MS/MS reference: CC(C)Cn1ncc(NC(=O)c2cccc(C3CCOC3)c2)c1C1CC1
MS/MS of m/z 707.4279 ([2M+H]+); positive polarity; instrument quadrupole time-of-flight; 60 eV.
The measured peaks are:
(354.2161 100)
(298.1563 16)
(91.0562 7)
(157.0653 6)
Collision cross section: 283.7
